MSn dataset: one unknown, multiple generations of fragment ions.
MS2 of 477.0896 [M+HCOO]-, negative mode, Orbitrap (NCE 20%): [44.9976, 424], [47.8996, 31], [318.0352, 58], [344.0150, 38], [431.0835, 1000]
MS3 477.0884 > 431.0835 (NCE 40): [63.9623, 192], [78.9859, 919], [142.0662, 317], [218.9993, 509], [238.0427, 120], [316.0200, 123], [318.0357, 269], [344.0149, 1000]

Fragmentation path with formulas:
C22H22ClN2O6S- -(CH2O2)-> C21H20ClN2O4S-
Suggest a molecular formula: C21H21ClN2O4S. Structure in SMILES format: C(c1ccc(Cl)cc1)n1cc(S(=O)(=O)CC(=O)N2CCOCC2)c2ccccc21.
